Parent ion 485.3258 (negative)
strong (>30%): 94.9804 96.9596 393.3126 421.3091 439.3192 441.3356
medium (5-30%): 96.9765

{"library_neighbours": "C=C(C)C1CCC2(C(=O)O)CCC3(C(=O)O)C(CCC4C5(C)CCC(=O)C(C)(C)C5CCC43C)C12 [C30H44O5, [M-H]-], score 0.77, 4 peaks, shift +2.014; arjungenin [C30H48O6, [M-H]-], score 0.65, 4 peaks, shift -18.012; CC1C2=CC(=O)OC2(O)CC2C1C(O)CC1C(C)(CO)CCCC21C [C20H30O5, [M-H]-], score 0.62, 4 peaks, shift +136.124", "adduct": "[M-H]-", "candidate_formulas": "C30H46O5 (-3.0 ppm), C26H42F4N4 (-3.1 ppm), C26H50N2O2S2 (+3.5 ppm), C22H46F3N4O2P (+4.2 ppm), C21H43ClN10O (+4.3 ppm); 39 CHNOPSFCl formulas within 5 ppm", "formula": "C30H46O5", "neutral_losses": "CO2 (carbon dioxide) to 441.3356; CH2O2 (formic acid (or H2O + CO)) to 439.3192", "class": "Prenol lipids", "np_class": "Terpenoids; Triterpenoids; Lupane triterpenoids", "groups": "carboxylic acid; alcohol; steroid-type tetracycle", "smiles": "O=C(O)C12CCC(C(=C)C)C1C1CCC3C4(C)CCC(O)C(C)(C)C4CCC3(C)C1(C(=O)O)CC2", "reported_from": "Heteropanax fragrans", "instrument": "Orbitrap ID-X", "collision_energy": "NCE 60%"}
